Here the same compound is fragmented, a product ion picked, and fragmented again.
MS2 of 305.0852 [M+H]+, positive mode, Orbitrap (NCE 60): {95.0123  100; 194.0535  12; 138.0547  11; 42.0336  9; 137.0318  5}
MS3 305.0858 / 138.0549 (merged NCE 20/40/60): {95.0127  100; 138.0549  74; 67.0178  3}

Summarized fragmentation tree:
C11H12F3N4O3+, minus C4H4F3N3O gives C7H8NO2+
Question: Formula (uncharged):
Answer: C11H11F3N4O3
Question: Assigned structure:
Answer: Cn1c(C(F)(F)F)nn(CCNC(=O)c2ccco2)c1=O
